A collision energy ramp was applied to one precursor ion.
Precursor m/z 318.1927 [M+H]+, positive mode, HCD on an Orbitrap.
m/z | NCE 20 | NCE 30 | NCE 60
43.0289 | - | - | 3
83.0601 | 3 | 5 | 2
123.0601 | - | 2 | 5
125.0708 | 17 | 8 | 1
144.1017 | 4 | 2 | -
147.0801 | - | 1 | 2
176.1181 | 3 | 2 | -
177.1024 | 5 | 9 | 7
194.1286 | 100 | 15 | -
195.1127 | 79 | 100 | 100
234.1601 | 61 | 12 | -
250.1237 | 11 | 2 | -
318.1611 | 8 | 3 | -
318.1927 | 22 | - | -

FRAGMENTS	234.1601 C13H20N3O+, 194.1286 C10H16N3O+, 125.0708 C6H9N2O+
FORMULA	C16H23N5O2
SMILES	Cc1nc(C(C)(C)NC(=O)c2cc(C3CCCCC3)[nH]n2)no1
